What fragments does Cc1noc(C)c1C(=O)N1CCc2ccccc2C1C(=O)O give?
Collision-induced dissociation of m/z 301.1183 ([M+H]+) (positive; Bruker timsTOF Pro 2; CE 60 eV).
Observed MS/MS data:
82.0289 <1.00> [C4H4NO+]
105.0713 <0.10> [C8H9+]
115.0559 <0.07> [C9H7+]
117.0581 <0.40> [C8H7N+]
125.0151 <0.04>
130.0647 <0.04>
132.0813 <0.60> [C9H10N+]
133.0889 <0.04> [C9H11N+]
Collision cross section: 165.9
